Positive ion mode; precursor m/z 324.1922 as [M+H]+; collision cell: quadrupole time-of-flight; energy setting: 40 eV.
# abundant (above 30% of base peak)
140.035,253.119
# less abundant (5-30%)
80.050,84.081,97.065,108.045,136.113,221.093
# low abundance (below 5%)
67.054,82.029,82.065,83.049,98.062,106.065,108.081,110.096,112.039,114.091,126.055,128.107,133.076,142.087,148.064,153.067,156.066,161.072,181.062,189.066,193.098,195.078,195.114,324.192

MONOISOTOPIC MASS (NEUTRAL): 323.1845. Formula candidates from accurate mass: C16H25N3O4 (+1.3 ppm), C9H22F5N7 (-2.4 ppm), C16H26ClN5 (-8.5 ppm); 24 CHNOPSFCl formulas within 10 ppm. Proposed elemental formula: C16H25N3O4. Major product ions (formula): 253.119 C12H17N2O4+; 140.035 C6H6NO3+; 108.045 C6H6NO+. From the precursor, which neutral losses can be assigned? C4H9N (pyrrolidine) to 253.119. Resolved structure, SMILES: o1nc(C(=O)N2CC(OC)CC2CN2CCCC2)cc1COC.
